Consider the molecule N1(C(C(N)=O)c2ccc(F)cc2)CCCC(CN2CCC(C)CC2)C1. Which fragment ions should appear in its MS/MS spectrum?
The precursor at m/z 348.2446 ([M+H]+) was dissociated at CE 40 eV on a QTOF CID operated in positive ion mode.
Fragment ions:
MAJOR (above 30% of base peak): 86.0971 [C5H12N+],112.1122 [C7H14N+],124.0569 [C7H7FN+],180.1744 [C12H22N+] | MODERATE (5-30%): 93.0702 [C7H9+],152.0506 [C8H7FNO+],195.0914 [C13H11N2+],249.1416 [C14H18FN2O+]
CCS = 191.0
